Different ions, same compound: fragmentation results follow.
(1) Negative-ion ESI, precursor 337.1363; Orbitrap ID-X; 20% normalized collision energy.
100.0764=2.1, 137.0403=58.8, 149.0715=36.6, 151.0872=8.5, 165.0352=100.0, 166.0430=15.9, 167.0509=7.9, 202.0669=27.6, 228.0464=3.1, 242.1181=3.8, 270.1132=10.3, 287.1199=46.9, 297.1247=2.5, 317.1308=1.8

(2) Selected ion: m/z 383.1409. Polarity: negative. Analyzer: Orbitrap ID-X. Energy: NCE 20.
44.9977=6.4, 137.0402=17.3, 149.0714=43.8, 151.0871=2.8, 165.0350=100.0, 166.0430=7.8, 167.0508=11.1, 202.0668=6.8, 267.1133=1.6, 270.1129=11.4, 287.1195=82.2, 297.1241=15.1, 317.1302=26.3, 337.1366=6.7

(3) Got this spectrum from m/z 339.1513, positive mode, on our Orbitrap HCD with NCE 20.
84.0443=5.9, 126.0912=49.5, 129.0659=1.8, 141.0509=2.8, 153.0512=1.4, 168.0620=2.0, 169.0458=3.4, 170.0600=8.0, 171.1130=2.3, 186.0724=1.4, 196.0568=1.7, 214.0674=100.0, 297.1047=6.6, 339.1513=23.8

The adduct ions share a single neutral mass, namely 338.1436 from 337.1363 as [M-H]-, 338.1427 from 383.1409 as [M+HCOO]-, 338.1440 from 339.1513 as [M+H]+.
1. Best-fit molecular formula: C17H20F2N2O3
2. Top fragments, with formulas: from the [M+HCOO]- precursor, 337.1366 C17H19F2N2O3-, 317.1302 C17H18FN2O3-, 297.1241 C17H17N2O3-, 287.1195 C16H16FN2O2-, 149.0714 C8H9N2O-
3. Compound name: (2S)-N-[3-(2,6-difluorophenyl)oxetan-3-yl]-5-oxo-1-(propan-2-yl)pyrrolidine-2-carboxamide
4. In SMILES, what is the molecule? CC(C)N1C(=O)CCC1C(=O)NC1(c2c(F)cccc2F)COC1
